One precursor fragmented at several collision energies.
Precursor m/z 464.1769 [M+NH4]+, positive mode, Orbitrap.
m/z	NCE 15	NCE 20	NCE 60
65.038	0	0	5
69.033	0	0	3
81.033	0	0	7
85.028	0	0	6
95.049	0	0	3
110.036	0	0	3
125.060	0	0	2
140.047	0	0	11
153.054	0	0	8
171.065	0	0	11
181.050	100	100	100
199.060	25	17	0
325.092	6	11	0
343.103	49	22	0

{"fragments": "343.103 C15H19O9+, 325.092 C15H17O8+, 199.060 C9H11O5+, 181.050 C9H9O4+, 171.065 C8H11O4+, 140.047 C7H8O3+", "formula": "C19H26O12", "smiles": "COc1cc(C(=O)OCC2OC(OC(C)(C)C(=O)O)C(O)C(O)C2O)cc(OC)c1O"}
